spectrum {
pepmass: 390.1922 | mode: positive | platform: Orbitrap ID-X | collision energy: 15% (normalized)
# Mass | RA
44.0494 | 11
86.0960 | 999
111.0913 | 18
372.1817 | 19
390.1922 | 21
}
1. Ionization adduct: [M+H]+
2. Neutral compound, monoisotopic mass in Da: 389.1852
3. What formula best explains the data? C22H23N5O2
4. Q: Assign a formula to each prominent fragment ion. 86.0960 C5H12N+
5. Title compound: 4-[3-(1-amino-3-methylbutyl)-1,2,4-oxadiazol-5-yl]-2-benzyl-1,2-dihydrophthalazin-1-one
6. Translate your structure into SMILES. c12ccccc1c(-c1nc(C(N)CC(C)C)no1)nn(Cc1ccccc1)c2=O
